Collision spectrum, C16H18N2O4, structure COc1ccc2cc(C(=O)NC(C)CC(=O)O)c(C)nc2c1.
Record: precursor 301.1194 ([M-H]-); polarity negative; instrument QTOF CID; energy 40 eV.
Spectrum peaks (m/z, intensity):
Peak m/z|int|Ion
157.054|1.000|C10H7NO-
172.077|0.498|C11H10NO-
215.084|0.148|C12H11N2O2-
182.047|0.067|
241.098|0.058|C14H13N2O2-
241.085|0.044|
216.080|0.029|
156.045|0.028|C10H6NO-
CCS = 190.7
